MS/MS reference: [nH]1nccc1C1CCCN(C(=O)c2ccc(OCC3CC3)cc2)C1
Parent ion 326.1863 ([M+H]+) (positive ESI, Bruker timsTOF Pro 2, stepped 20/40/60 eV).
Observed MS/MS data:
big peaks: 121.0290 175.0760 326.1871 | mid-size peaks: 93.0337 | small peaks: 178.0979
CCS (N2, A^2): 184.2
